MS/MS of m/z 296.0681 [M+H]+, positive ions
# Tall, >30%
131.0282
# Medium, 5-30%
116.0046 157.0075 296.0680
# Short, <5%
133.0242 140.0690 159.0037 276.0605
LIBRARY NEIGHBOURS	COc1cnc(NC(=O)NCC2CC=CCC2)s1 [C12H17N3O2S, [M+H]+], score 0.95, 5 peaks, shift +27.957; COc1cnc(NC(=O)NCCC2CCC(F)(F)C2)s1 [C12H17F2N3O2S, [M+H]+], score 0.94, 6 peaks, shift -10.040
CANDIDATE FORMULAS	C13H14NO5P (-0.5 ppm), C13H14FN3S2 (-1.7 ppm), C10H12F3N3O2S (+2.0 ppm), C8H17F3NO3PS (-3.6 ppm), C10H18ClN3OS2 (+9.6 ppm); 49 CHNOPSFCl formulas within 10 ppm
FORMULA	C10H12F3N3O2S
SMILES	COc1cnc(NC(=O)NCC2CC2C(F)(F)F)s1
INSTRUMENT	Bruker timsTOF Pro 2
COLLISION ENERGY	20 eV
CCS	163.0
